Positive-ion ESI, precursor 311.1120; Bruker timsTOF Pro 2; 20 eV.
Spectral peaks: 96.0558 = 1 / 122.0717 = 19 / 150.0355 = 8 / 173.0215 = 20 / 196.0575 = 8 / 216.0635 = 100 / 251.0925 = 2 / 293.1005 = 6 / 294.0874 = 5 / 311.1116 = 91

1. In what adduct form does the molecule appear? [M+H]+
2. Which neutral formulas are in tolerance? C9H11FN10O2 (-1.0 ppm), C14H13F3N4O (+1.9 ppm), C10H19ClF4N2O2 (-7.7 ppm), C9H20ClN6O2P (-8.6 ppm), C13H15FN4O4 (-9.7 ppm); 49 CHNOPSFCl formulas within 10 ppm
3. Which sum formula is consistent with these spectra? C14H13F3N4O
4. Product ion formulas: 294.0874 C14H11F3N3O+; 293.1005 C14H12F3N4+; 216.0635 C10H9F3NO+; 196.0575 C10H8F2NO+; 173.0215 C8H4F3O+; 150.0355 C8H5FNO+; 122.0717 C6H8N3+
5. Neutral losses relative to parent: H3N (ammonia) to 294.0874, H2O (water) to 293.1005
6. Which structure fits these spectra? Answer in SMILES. O=C(NCCNc1cnccn1)c1ccccc1C(F)(F)F
7. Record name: N-{2-[(pyrazin-2-yl)amino]ethyl}-2-(trifluoromethyl)benzamide
